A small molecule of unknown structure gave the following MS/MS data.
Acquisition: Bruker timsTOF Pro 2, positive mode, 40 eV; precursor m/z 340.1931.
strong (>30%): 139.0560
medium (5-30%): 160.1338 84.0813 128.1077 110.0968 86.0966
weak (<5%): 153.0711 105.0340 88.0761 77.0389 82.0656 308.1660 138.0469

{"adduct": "[M+H]+", "formula": "C18H26FNO4", "smiles": "COCC1CN(C(=O)CCc2ccc(OC)c(F)c2)CC(C)(C)O1"}
